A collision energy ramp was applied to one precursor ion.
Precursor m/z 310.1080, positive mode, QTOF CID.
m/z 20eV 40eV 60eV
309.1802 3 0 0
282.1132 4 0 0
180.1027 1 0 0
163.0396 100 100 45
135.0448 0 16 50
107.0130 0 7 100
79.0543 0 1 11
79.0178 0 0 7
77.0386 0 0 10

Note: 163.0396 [C9H7O3+] is the top peak at low CE, replaced by 107.0130 [C6H3O2+] once the energy is high.
Question: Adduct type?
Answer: [M+H-NH3]+
Question: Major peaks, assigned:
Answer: 163.0396 C9H7O3+; 135.0448 C8H7O2+; 107.0130 C6H3O2+; 79.0543 C6H7+; 77.0386 C6H5+
Question: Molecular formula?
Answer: C18H18N2O4
Question: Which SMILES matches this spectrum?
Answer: c12ccc(C(=O)NC(Cc3ccccc3)C(N)=O)cc1OCCO2
